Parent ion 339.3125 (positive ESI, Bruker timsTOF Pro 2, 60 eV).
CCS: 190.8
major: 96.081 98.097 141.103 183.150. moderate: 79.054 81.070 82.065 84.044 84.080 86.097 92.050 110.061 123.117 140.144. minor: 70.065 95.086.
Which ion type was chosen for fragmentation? [M+H]+
Elemental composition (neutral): C19H38N4O
Report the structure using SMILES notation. C(NC(=O)NC1CC(C)(C)NC(C)(C)C1)C1CCCN(C(C)C)C1
